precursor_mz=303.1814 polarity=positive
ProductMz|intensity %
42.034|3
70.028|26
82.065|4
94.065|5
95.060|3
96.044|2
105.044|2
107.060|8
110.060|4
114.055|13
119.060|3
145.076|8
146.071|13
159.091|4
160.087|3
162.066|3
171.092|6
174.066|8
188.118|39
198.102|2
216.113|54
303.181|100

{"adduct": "[M+H]+", "neutral_mass": "302.1743", "candidate_formulas": "C16H22N4O2 (-0.5 ppm), C13H26ClF3N2 (+1.5 ppm), C11H25F3N4S (-3.6 ppm), C11H22F4N4O (+3.8 ppm), C13H23FN4O3 (-4.3 ppm); 11 CHNOPSFCl formulas within 5 ppm", "formula": "C16H22N4O2", "neutral_losses": "C4H9NO (morpholine) to 216.113", "smiles": "O=C(N1CCOCC1)N1CCC2CN(c3ccccn3)CC21", "instrument": "Orbitrap ID-X", "collision_energy": "NCE 20/30/45/60 merged"}
